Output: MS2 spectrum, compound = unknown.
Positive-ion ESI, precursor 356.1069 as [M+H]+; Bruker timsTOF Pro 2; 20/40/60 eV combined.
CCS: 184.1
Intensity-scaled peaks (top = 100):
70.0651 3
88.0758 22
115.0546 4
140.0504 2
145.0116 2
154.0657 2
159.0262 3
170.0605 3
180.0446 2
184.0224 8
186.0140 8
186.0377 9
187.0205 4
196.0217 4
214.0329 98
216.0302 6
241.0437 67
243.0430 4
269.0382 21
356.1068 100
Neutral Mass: 355.0991
Precursor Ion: C18H18N3O3S+
Fragments: 269.0382 C14H9N2O2S+; 241.0437 C13H9N2OS+; 186.0140 C9H4N3S+; 88.0758 C4H10NO+
Neutral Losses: C4H9NO (morpholine) to 269.0382
Formula: C18H17N3O3S
Rdbe: 12
Groups: amide, benzene ring, morpholine, thiophene, pyrimidine
Name: 2-[2-(morpholin-4-yl)-2-oxoethyl]-5-phenyl-3H,4H-thieno[2,3-d]pyrimidin-4-one
Smiles: c1(-c2csc3nc(CC(=O)N4CCOCC4)[nH]c(=O)c23)ccccc1
